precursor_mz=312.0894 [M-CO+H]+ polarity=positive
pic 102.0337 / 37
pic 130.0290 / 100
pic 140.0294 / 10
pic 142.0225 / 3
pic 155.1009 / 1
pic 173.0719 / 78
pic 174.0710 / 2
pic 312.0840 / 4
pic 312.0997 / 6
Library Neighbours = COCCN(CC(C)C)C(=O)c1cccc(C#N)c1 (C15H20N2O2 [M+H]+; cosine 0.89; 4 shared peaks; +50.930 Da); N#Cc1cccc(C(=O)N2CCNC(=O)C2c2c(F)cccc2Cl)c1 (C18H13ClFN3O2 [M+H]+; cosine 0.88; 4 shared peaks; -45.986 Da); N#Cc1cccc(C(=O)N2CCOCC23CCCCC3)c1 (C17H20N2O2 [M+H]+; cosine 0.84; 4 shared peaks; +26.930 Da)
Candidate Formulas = C18H14ClN3O2 (-1.2 ppm), C12H14F4N3O2P (+3.1 ppm), C24H9N3 (-7.7 ppm), C13H20Cl2FN3S (+9.2 ppm); 86 CHNOPSFCl formulas within 10 ppm
Formula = C18H14ClN3O2
Fragments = 130.0290 C8H4NO+; 102.0337 C7H4N+
Smiles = N#Cc1ccc(C(=O)N2CCNC(=O)C2c2ccccc2Cl)cc1
Instrument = Bruker timsTOF Pro 2
Collision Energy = 20/40/60 eV combined
Ccs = 180.5
